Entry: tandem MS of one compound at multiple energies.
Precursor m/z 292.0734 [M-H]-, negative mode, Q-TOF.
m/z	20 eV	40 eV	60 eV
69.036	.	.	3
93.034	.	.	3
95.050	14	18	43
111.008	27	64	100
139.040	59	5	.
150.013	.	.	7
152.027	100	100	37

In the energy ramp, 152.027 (C8H7ClN-) starts as the base peak and 111.008 (C5H3O3-) ends as it.
- Assign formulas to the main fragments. 152.027 C8H7ClN-; 139.040 C7H7O3-; 111.008 C5H3O3-; 95.050 C6H7O-
- Formula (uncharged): C15H16ClNO3
- Compound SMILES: O=C(CC1(C(=O)O)CCC1)N1CCc2ccc(Cl)cc21
